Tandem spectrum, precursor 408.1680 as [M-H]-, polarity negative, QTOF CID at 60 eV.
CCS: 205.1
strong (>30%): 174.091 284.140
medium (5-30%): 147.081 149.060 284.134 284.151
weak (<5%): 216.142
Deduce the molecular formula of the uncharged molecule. C21H23N5O4. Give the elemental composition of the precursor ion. C21H22N5O4-. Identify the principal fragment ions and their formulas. 284.140 C16H18N3O2-, 174.091 C11H12NO-, 147.081 C10H11O-. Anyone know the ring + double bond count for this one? 13. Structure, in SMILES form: Cc1cc(C)cc(C(=O)N2CCCC(c3nc(-c4cn(C)c(=O)[nH]c4=O)no3)C2)c1.
